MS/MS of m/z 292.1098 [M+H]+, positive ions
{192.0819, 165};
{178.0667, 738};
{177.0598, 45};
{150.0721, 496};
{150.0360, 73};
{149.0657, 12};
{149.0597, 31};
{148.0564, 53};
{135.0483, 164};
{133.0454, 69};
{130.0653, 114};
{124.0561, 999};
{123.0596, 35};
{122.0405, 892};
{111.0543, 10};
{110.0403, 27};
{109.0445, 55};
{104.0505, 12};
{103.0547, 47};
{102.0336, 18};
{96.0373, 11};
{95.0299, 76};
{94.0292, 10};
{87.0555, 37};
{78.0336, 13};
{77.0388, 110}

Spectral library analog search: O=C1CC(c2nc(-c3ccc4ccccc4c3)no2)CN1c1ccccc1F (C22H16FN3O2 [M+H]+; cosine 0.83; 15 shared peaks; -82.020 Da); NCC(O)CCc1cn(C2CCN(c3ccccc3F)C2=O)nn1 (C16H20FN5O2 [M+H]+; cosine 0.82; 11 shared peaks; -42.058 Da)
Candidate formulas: C14H14FN3O3 (+2.1 ppm), C10H18F4NO2P (+4.8 ppm), C22H13N (-7.8 ppm), C7H19F2N5OS2 (+9.0 ppm); 36 CHNOPSFCl formulas within 10 ppm
Determine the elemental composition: C14H14FN3O3
Degrees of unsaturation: 9
Write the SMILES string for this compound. c1(COC)noc(C2CC(=O)N(c3ccccc3F)C2)n1
Which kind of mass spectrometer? Bruker timsTOF Pro 2
Energy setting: 40 eV
CCS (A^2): 164.1
